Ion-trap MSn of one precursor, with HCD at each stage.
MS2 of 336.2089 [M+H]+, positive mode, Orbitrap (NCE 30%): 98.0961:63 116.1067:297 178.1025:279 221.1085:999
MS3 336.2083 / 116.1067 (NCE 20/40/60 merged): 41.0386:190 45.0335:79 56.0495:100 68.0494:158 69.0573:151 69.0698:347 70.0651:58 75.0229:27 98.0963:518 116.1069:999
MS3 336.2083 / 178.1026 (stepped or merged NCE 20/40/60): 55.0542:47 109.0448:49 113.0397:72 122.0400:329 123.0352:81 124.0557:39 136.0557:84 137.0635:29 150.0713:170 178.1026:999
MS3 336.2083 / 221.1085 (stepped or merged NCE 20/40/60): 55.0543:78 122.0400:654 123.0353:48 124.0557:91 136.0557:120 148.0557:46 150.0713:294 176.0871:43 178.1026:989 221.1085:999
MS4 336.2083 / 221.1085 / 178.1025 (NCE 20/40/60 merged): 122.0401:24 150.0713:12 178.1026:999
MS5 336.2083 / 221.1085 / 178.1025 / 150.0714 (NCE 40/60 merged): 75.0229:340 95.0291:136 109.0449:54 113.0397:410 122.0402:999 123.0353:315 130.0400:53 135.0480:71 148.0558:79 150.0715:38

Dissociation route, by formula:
C18H27FN3O2+, minus C12H13FN2O gives C6H14NO+
C18H27FN3O2+, minus C7H14N2O2 gives C11H13FN+
C18H27FN3O2+, minus C6H13NO gives C12H14FN2O+, minus CHNO gives C11H13FN+, minus C2H4 gives C9H9FN+
Question: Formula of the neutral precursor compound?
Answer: C18H26FN3O2
Question: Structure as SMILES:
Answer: c1ccc(F)c(N2CCCC(NC(=O)N3CCC(C(C)O)C3)C2)c1
